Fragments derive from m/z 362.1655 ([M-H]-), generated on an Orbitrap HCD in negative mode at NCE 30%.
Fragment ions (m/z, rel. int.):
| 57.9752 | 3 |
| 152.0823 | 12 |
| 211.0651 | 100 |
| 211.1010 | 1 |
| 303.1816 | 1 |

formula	C17H25N5O2S
fragments	211.0651 C8H11N4OS-; 152.0823 C7H10N3O-
smiles	O=C(Nc1nncs1)C1CCN(C(=O)NCC2CC3CCC2C3)CC1
